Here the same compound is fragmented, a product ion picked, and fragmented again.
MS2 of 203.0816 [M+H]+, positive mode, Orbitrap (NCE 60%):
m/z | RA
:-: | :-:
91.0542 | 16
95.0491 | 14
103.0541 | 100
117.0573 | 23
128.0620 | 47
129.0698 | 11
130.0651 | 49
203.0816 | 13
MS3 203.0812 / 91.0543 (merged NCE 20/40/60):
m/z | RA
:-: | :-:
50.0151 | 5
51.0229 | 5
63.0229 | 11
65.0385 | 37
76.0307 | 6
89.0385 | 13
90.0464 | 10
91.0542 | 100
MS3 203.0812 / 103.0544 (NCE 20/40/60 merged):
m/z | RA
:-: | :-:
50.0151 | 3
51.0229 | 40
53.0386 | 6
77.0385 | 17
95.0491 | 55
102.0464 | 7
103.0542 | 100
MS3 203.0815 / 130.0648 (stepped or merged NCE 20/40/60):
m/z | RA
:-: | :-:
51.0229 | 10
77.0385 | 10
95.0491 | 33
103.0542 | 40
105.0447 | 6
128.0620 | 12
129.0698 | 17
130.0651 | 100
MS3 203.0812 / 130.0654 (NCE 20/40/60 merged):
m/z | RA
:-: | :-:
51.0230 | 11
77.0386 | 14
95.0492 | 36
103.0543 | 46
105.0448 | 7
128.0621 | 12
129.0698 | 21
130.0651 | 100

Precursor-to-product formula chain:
C11H11N2O2+, minus C4H4N2O2 gives C7H7+
1. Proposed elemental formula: C11H10N2O2
2. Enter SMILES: Cc1ccccc1-c1cc(C(=O)O)[nH]n1
